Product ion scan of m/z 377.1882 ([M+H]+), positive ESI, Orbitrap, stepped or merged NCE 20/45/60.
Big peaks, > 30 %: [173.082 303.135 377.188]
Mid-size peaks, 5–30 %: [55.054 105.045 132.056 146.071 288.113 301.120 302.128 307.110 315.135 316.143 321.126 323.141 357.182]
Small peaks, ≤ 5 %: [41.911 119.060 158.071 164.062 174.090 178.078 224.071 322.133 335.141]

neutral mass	376.1812
formula	C21H21FN6
groups	aniline nitrogen; benzene ring; pyridine; imidazole; aryl fluoride
smiles	Cc1c(F)c(Nc2ccc(-c3cn(C)cn3)cn2)cc2c1ncn2CC1CC1
